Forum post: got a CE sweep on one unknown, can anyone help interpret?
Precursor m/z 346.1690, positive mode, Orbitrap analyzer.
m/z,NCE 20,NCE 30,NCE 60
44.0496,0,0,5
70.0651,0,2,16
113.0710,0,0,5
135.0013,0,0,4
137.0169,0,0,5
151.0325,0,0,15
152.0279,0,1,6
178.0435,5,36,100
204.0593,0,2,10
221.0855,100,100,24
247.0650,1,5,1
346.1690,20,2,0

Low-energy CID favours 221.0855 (C10H13N4S+), whereas high-energy CID favours 178.0435 (C8H8N3S+).
{"adduct": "[M+H]+", "formula": "C17H23N5OS", "smiles": "O=C(NC1CCCCC1)N1CCN(c2ncnc3sccc23)CC1"}
